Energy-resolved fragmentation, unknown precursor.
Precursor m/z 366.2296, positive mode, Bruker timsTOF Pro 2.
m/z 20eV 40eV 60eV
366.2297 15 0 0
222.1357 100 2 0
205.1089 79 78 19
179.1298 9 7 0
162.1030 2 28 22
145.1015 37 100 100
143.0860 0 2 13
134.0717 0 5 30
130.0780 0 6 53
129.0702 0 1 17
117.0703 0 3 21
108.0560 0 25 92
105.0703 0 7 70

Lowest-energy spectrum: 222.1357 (C10H16N5O+) on top. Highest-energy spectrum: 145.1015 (C11H13+) on top.
Adduct	[M+H]+
Formula	C21H27N5O
Smiles	Cc1ccc2c(c1)C(NC(=O)NC1CCN(c3cccnn3)CC1)CCC2
Name	3-[(1R)-7-methyl-1,2,3,4-tetrahydronaphthalen-1-yl]-1-[1-(pyridazin-3-yl)piperidin-4-yl]urea
